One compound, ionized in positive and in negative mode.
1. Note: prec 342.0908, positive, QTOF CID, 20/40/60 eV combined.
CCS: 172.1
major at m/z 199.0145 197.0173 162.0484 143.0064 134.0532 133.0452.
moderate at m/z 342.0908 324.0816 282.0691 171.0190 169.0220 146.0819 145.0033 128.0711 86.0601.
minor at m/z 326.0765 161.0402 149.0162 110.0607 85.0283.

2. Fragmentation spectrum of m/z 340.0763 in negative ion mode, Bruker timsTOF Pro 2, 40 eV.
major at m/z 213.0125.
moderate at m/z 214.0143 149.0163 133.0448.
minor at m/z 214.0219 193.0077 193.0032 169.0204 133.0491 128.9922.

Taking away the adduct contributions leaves 341.0835 from 342.0908 as [M+H]+; 341.0836 from 340.0763 as [M-H]-.
Question: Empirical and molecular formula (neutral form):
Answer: C16H17ClFNO4
Question: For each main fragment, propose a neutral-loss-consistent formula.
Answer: from the [M+H]+ precursor, 197.0173 C10H7ClFO+, 146.0819 C6H12NO3+, 143.0064 C7H5ClF+, 134.0532 C9H7F+, 133.0452 C9H6F+
Question: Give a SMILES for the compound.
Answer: c1(F)cccc(Cl)c1C1CC1C(=O)N1CCOC(CC(=O)O)C1
